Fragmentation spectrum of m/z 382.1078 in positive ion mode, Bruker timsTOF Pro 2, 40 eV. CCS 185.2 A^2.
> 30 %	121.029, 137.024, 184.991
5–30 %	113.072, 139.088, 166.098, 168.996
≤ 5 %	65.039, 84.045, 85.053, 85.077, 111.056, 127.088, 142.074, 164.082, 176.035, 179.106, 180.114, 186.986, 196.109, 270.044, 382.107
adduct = [M+H]+
formula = C16H19N3O6S
smiles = CC(C)c1nnc(C2CN(S(=O)(=O)c3ccc4c(c3)OCO4)CCO2)o1
